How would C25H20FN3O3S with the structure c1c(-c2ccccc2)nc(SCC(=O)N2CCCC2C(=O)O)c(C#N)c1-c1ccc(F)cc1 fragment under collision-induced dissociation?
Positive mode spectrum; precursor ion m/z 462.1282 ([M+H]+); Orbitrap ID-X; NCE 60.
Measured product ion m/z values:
70.065/11 C4H8N+;116.070/3 C5H10NO2+;216.028/4;258.071/3;259.033/4;273.082/7 C18H10FN2+;285.082/6;286.090/34;292.059/5 C18H11FNS+;317.055/3 C19H10FN2S+;318.062/14 C19H11FN2S+;319.070/100 C19H12FN2S+
